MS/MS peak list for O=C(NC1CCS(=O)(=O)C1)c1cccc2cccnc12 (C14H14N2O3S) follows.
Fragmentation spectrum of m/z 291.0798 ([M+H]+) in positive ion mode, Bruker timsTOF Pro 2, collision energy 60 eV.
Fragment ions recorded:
strong (>30%): 128.050 [C9H6N+]
medium (5-30%): 77.040 [C6H5+] 101.039 156.045 [C10H6NO+]
weak (<5%): 75.024 102.035 155.062 [C10H7N2+]
CCS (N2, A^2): 164.8
